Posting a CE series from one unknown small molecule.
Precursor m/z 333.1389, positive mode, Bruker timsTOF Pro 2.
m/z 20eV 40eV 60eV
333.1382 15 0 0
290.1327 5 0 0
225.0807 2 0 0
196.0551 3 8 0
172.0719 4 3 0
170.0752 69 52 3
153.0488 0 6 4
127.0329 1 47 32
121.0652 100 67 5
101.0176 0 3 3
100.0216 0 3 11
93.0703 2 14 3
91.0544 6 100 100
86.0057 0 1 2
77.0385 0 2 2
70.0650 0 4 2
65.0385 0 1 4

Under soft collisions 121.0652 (C8H9O+) leads; under hard collisions 91.0544 (C7H7+) leads.
ADDUCT	[M+H]+
FRAGMENTS	170.0752 C7H12N3S+, 127.0329 C5H7N2S+, 121.0652 C8H9O+, 93.0703 C7H9+, 91.0544 C7H7+
FORMULA	C16H20N4O2S
SMILES	C1CN(C(=O)NCc2ccccc2OC)CCN1c1nccs1
